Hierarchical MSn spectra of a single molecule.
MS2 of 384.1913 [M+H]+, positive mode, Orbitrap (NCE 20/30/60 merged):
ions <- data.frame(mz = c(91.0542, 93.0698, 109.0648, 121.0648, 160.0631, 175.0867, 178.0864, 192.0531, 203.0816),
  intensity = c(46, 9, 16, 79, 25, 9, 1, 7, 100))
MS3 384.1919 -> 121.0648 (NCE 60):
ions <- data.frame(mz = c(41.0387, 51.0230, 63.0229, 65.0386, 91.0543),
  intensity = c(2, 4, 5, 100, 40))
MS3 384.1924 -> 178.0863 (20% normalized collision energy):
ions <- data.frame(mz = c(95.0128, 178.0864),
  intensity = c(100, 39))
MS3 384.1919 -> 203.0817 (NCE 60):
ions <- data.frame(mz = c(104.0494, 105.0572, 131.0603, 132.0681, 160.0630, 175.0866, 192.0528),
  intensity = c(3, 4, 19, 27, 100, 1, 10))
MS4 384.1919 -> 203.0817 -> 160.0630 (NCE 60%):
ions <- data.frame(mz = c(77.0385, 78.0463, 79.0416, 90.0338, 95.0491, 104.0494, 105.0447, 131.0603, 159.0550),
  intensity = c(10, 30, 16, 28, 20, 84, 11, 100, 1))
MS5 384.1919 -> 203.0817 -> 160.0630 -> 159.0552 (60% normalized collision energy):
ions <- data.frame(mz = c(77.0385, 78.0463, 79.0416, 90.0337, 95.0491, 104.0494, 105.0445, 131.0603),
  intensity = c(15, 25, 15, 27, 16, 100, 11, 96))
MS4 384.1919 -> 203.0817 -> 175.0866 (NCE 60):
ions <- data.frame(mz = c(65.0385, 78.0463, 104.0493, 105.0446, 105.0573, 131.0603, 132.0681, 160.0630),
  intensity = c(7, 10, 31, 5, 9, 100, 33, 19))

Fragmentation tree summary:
C21H26N3O4+ -(C13H17N3O3)-> C8H9O+
C21H26N3O4+ -(C11H14N2O2)-> C10H12NO2+
C21H26N3O4+ -(C10H15NO2)-> C11H11N2O2+ -(C2H3O)-> C9H8N2O+ -(H)-> C9H7N2O+
C21H26N3O4+ -(C10H15NO2)-> C11H11N2O2+ -(CO)-> C10H11N2O+
formula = C21H25N3O4
smiles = COc1ccccc1CN(CCO)C(=O)c1ccc2c(c1)NC(=O)C(C)N2C
